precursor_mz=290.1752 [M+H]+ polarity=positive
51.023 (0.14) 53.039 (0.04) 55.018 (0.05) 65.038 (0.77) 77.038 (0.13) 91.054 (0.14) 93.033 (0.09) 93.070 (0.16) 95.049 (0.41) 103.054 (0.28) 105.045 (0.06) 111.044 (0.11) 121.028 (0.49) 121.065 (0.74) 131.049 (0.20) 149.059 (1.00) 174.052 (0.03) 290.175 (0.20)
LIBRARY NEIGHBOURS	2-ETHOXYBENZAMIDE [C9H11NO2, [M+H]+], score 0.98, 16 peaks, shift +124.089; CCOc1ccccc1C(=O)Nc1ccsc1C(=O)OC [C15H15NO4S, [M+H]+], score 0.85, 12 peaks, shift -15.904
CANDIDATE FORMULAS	C17H23NO3 (+0.4 ppm), C15H25F2NS (+1.2 ppm), C12H24ClN5O (+3.4 ppm), C14H24FNO4 (-3.5 ppm); 8 CHNOPSFCl formulas within 5 ppm
FORMULA	C17H23NO3
FRAGMENTS	149.059 C9H9O2+; 121.065 C8H9O+; 65.038 C5H5+
SMILES	CCOc1ccccc1C(=O)N1CCOC2CCCCC21
INSTRUMENT	Orbitrap ID-X, MSn scans merged into one pseudo-MS2
COLLISION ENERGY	NCE 20/30/40/60 merged
